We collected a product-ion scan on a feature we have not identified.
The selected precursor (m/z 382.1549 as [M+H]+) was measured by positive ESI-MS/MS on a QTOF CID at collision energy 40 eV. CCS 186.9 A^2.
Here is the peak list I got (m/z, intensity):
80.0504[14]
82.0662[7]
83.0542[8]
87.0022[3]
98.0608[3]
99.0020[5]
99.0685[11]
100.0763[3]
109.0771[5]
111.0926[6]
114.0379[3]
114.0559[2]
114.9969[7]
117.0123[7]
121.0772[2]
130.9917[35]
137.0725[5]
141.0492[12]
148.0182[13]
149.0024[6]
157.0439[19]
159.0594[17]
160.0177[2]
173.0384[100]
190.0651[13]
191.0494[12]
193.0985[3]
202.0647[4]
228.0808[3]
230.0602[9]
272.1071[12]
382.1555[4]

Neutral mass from [M+H]+: 382.1549 - 1.0073 = 381.1476 Da.
95 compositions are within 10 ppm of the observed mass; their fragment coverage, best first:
C16H23N5O4S +1.4 ppm, 98%
C13H24FN5O5S -1.6 ppm, 98%
C14H28N3O5PS -2.9 ppm, 98%
C14H25FN3O6P +2.9 ppm, 98%
C11H24ClN9O2S +3.7 ppm, 98%
Result: C16H23N5O4S (+1.4 ppm, RDBE 8). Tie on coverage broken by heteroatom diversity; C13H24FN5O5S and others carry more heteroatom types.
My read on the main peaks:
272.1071 C11H18N3O3S+, loss of C5H6N2O
157.0439 C6H9N2OS+, loss of C10H15N3O3
130.9917 C3H3N2O2S+, loss of C13H21N3O2
114.9969 C3H3N2OS+, loss of C13H21N3O3
111.0926 C6H11N2+, loss of C10H13N3O4S
82.0662 C5H8N+, loss of C11H16N4O4S
80.0504 C5H6N+, loss of C11H18N4O4S
The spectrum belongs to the C16H23N5O4S compound CC(C)n1cnc(S(=O)(=O)NCC2CCC(c3nc(C4CC4)no3)O2)c1.
